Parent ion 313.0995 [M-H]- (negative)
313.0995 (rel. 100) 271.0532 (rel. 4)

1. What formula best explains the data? C17H15FN2O3
2. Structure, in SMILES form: CC(C)OC(=O)c1ccc2c(c1)[nH]c(=O)n2-c1ccc(F)cc1
3. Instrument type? Orbitrap ID-X
4. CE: NCE 20
